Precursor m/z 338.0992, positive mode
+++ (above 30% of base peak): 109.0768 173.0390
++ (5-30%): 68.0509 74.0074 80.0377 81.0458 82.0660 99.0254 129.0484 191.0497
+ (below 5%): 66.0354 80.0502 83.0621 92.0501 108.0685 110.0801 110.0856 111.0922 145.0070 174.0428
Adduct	[M+H]+
Neutral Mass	337.0908
Candidate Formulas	C12H17F2N3O4S (+3.4 ppm), C20H16FNOS (-5.2 ppm), C12H21Cl2N5S (+7.3 ppm); 85 CHNOPSFCl formulas within 10 ppm
Formula	C12H17F2N3O4S
Fragments	129.0484 C5H9N2S+, 108.0685 C6H8N2+, 83.0621 C4H7N2+, 74.0074 C2H4NS+, 68.0509 C4H6N+
Groups	carboxylic acid; sulfonamide; piperidine; imidazole
Smiles	CCn1cc(S(=O)(=O)N2CCC(F)(F)C(C(=O)O)C2)nc1C
Instrument	Bruker timsTOF Pro 2
Collision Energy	60 eV
Ccs	168.6
